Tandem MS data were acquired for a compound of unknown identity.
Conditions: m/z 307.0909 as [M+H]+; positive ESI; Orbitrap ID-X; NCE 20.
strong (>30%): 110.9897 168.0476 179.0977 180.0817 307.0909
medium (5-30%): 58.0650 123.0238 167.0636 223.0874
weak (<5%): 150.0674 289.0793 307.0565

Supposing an [M+H]+ ion, M works out to 307.0909 - 1.0073 = 306.0836 Da.
Of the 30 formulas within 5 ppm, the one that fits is C15H15FN2O2S (-0.7 ppm, RDBE 9).
Here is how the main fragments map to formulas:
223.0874 C11H12FN2O2+, loss of C4H4S
180.0817 C10H11FNO+, loss of C5H5NOS
179.0977 C10H12FN2+, loss of C5H4O2S
168.0476 C8H10NOS+, loss of C7H6FNO
167.0636 C8H11N2S+, loss of C7H5FO2
123.0238 C7H4FO+, loss of C8H12N2OS
110.9897 C5H3OS+, loss of C10H13FN2O
Proposed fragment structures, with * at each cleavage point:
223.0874 *C(=O)NCCCNC(=O)c1ccccc1F
180.0817 *CCCNC(=O)c1ccccc1F
168.0476 *CCCNC(=O)c1cccs1
123.0238 *C(=O)c1ccccc1F
Annotation: O=C(NCCCNC(=O)c1ccccc1F)c1cccs1, C15H15FN2O2S
